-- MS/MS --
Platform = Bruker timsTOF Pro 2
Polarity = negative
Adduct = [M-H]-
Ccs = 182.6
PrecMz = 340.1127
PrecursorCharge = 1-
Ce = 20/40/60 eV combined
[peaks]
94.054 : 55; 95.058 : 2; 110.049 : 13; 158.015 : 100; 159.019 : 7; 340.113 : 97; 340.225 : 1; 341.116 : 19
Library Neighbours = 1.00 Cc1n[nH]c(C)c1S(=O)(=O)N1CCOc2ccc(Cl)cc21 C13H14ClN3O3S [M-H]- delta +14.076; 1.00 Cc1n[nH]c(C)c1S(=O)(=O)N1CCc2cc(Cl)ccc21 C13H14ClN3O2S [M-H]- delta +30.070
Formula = C18H19N3O2S
Fragments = 158.015 C5H6N2O2S-, 94.054 C5H6N2-
Rdbe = 11
Groups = aniline nitrogen; sulfonamide; benzene ring; pyrazole
Smiles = Cc1n[nH]c(C)c1S(=O)(=O)N(C)c1ccc(-c2ccccc2)cc1
